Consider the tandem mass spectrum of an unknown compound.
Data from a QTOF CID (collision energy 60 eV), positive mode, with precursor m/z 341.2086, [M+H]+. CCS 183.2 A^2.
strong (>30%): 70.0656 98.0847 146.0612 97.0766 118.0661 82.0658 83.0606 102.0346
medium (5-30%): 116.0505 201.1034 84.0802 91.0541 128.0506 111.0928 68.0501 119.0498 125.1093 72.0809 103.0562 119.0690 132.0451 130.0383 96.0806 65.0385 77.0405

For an [M+H]+ ion, the uncharged species has mass 341.2086 - 1.0073 = 340.2013 Da.
Filtering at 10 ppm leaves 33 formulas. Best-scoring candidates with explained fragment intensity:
C18H24N6O +0.5 ppm, 99%
C15H25FN6O2 -2.9 ppm, 93%
C16H29N4O2P -4.4 ppm, 92%
Scoring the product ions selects C18H24N6O (mass error +0.5 ppm, RDBE 10).
Which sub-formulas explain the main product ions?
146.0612 C9H8NO+, loss of C9H17N5
118.0661 C8H8N+, loss of C10H17N5O
98.0847 C5H10N2+, loss of C13H15N4O
97.0766 C5H9N2+, loss of C13H16N4O
70.0656 C4H8N+, loss of C14H17N5O
Rough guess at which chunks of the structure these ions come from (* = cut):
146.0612 *CCOc1ccc(C#N)cc1
All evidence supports C18H24N6O with the connectivity Cc1nnc(CN2CCN(CCOc3ccc(C#N)cc3)CC2)n1C.
